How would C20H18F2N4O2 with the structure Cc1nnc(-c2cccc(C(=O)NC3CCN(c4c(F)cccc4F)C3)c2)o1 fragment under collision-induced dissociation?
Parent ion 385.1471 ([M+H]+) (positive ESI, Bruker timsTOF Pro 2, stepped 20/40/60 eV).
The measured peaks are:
+++ (above 30% of base peak): m/z 385.1479 [C20H19F2N4O2+] / 187.0514 [C10H7N2O2+]
++ (5-30%): m/z 182.0784 [C10H10F2N+] / 159.0561 / 90.0342 [C6H4N+] / 118.0292 [C7H4NO+] / 140.0313 [C7H4F2N+] / 142.0471 [C7H6F2N+]
+ (below 5%): m/z 180.0625 [C10H8F2N+] / 103.0546
Collision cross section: 195.8
